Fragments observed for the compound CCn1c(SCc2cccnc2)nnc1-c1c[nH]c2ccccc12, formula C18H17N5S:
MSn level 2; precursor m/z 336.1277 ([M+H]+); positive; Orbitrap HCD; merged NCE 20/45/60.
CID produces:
over 30%: 216.0464 [C10H8N4S+] 243.0696 [C12H11N4S+] 336.1274 [C18H18N5S+]
5 to 30%: 92.0493 [C6H6N+] 124.0214 [C6H6NS+] 143.0601 185.0821 [C10H9N4+] 213.1134 [C12H13N4+]
